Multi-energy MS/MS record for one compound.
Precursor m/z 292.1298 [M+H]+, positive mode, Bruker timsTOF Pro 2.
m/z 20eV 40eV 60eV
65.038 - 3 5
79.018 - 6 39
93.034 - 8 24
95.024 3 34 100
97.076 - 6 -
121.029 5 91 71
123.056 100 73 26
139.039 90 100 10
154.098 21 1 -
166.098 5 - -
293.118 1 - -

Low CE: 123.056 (C6H7N2O+) most intense. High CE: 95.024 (C4H3N2O+) most intense.
{"formula": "C14H17N3O4", "smiles": "O=C(O)c1cc(CN(C)C(=O)c2cnn(CC)c2)oc1C", "name": "5-{[1-(1-ethyl-1H-pyrazol-4-yl)-N-methylformamido]methyl}-2-methylfuran-3-carboxylic acid"}
